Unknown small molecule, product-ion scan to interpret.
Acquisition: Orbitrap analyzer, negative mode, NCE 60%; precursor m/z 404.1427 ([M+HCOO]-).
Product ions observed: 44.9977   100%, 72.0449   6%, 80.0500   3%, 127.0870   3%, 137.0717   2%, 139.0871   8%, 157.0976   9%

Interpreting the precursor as [M+HCOO]- gives M = 404.1427 - 44.9982, i.e. 359.1445 Da.
38 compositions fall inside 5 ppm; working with C16H20F3N3O3 (-3.3 ppm; RDBE 7).
Annotated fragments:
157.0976 C7H13N2O2-, loss of C10H8F3NO3
139.0871 C7H11N2O-, loss of C10H10F3NO4
72.0449 C3H6NO-, loss of C14H15F3N2O4
Q: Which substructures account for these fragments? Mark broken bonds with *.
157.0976 *N1CC(O)C(CC(=O)NC)C1
139.0871 *C1CN(*)CC1CC(=O)NC
72.0449 *CC(=O)NC
Our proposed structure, C1C(O)C(CC(=O)NC)CN1C(=O)NCc1cccc(C(F)(F)F)c1, matches the formula C16H20F3N3O3.
